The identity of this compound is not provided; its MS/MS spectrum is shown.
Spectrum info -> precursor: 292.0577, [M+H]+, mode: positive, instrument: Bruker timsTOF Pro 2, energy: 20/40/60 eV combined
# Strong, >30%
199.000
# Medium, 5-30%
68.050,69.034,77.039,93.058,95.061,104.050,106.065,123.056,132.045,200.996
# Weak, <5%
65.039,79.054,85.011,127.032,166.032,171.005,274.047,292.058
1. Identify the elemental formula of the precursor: C13H14N3OS2+
2. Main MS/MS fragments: 199.000 C7H7N2OS2+, 132.045 C8H6NO+, 106.065 C7H8N+
3. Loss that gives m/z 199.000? C6H7N
4. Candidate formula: C13H13N3OS2
5. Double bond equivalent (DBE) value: 9
6. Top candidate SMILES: O=C(CSc1nnc(C2CC2)s1)Nc1ccccc1
